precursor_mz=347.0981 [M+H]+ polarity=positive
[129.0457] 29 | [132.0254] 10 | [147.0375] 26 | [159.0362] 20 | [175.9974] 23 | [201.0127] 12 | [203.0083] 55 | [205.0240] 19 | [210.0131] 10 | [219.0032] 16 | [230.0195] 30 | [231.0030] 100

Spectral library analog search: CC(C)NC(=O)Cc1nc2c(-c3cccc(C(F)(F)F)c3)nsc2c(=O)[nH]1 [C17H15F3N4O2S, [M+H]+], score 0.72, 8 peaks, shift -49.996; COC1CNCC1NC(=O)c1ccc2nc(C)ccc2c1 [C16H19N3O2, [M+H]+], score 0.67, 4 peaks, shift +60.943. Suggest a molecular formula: C16H15FN4O2S. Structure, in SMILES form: CCCNC(=O)Cc1nc2c(-c3ccccc3F)nsc2c(=O)[nH]1. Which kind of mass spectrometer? Bruker timsTOF Pro 2. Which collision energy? 60 eV. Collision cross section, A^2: 178.3.
